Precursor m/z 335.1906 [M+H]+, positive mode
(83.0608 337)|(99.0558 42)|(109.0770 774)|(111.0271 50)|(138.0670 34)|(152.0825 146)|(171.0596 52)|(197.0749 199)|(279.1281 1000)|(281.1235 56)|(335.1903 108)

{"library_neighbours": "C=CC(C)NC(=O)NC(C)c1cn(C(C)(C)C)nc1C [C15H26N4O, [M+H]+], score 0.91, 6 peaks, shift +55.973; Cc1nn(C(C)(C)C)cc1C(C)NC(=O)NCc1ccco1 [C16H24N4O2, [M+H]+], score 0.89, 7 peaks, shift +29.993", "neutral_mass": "334.1827", "candidate_formulas": "C18H32Cl2O (+0.9 ppm), C11H25F3N4O4 (+1.6 ppm), C17H26N4OS (+1.8 ppm), C16H31ClN2OS (-3.7 ppm); 29 CHNOPSFCl formulas within 10 ppm", "formula": "C17H26N4OS", "fragments": "279.1281 C13H19N4OS+; 197.0749 C9H13N2OS+; 152.0825 C7H10N3O+; 109.0770 C6H9N2+; 83.0608 C4H7N2+", "groups": "urea; thiophene; pyrazole", "smiles": "Cc1ccc(CNC(=O)NC(C)c2cn(C(C)(C)C)nc2C)s1", "instrument": "Bruker timsTOF Pro 2", "collision_energy": "20 eV", "ccs": "183.3"}
